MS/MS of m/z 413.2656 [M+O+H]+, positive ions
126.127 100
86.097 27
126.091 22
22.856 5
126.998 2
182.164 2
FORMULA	C22H32N6O
SMILES	Cc1ccc(-n2cnnc2)c(C(=O)N2CCN(CCN3C(C)CCC3C)CC2)c1
NAME	1-[2-(2,5-dimethylpyrrolidin-1-yl)ethyl]-4-[5-methyl-2-(4H-1,2,4-triazol-4-yl)benzoyl]piperazine
INSTRUMENT	Bruker timsTOF Pro 2
COLLISION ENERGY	40 eV
CCS	200.5
